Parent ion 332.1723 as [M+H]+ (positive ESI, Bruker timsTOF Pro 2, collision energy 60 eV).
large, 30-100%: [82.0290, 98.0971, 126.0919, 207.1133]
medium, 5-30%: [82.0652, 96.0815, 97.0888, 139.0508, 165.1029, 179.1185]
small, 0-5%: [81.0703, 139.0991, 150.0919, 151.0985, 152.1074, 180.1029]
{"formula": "C16H21N5O3", "smiles": "Cn1c(=O)ccn(CC(=O)N2CCCCC2Cn2cccn2)c1=O"}
